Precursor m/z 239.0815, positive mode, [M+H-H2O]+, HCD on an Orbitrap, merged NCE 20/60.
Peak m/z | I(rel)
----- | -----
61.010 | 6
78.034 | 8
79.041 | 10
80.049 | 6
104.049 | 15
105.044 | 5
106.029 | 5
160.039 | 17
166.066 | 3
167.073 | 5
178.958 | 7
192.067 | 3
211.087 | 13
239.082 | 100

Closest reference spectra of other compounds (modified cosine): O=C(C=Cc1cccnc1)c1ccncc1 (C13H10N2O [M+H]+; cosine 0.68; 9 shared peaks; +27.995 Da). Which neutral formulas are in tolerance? C14H12N2O3 (0.0 ppm), C12H14F2N2S (+0.8 ppm), C10H16F3O2P (+3.1 ppm), C8H13N6O2P (+4.0 ppm); 12 CHNOPSFCl formulas within 5 ppm. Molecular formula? C14H12N2O3. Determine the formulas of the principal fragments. 211.087 C13H11N2O+, 160.039 C9H6NO2+, 104.049 C7H6N+. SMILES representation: Cc1cccc(C(=O)O)c1NC(=O)c1ccncc1.
